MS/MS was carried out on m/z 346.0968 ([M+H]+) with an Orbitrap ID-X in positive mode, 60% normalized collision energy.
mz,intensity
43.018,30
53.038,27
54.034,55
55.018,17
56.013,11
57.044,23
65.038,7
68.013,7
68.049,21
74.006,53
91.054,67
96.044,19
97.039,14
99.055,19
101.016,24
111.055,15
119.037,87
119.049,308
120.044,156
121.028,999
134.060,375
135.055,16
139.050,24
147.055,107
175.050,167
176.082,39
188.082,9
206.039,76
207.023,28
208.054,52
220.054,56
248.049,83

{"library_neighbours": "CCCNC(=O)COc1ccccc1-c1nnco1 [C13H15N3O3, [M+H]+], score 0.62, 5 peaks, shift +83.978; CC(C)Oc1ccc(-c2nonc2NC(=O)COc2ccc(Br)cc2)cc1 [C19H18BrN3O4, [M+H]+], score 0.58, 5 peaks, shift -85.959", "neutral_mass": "345.0896", "formula": "C15H15N5O3S", "fragments": "248.049 C11H10N3O2S+, 220.054 C10H10N3OS+, 208.054 C9H10N3OS+, 206.039 C9H8N3OS+, 176.082 C9H10N3O+, 74.006 C2H4NS+, 54.034 C3H4N+, 43.018 C2H3O+", "groups": "amide, phenol, thioether, benzene ring", "smiles": "Cc1cc(NC(=O)CSc2nnc(-c3ccc(O)cc3)n2C)no1"}
